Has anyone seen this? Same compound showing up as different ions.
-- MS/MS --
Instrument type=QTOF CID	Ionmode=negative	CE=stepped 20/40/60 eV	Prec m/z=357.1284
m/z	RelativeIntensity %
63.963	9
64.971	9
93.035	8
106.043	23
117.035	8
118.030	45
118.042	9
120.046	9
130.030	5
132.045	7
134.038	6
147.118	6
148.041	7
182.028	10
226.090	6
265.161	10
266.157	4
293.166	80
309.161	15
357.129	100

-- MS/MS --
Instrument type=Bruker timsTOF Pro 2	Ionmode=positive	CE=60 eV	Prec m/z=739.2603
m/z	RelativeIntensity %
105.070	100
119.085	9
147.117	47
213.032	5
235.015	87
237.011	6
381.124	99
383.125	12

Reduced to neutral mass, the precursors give 358.1357 from 357.1284 as [M-H]-, 358.1355 from 739.2603 as [2M+Na]+.
Formula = C19H22N2O3S
Fragments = from the [M-H]- precursor, 182.028 C8H8NO2S-, 120.046 C7H6NO-, 118.030 C7H4NO-, 64.971 HO2S-, 63.963 O2S-
Smiles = c1cccc2onc(CS(=O)(=O)NC(c3ccccc3C)C(C)C)c12
